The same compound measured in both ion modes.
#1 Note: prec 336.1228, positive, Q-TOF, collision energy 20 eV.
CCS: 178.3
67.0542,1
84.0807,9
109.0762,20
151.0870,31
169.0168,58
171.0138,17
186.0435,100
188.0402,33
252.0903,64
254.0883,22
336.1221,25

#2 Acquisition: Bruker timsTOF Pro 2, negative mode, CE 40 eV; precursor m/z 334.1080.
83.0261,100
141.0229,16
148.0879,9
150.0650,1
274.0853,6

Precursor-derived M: 335.1155 from 336.1228 as [M+H]+; 335.1153 from 334.1080 as [M-H]-.
Question: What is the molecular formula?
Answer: C15H18ClN5O2
Question: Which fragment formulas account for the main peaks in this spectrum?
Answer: from the [M-H]- precursor, 274.0853 C13H13ClN5-; 148.0879 C8H10N3-; 141.0229 C6H6ClN2-; 83.0261 C3H3N2O-
Question: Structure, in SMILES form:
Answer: Cc1nc(C2(NC(=O)c3[nH]nc(C4CC4)c3Cl)CCCC2)no1
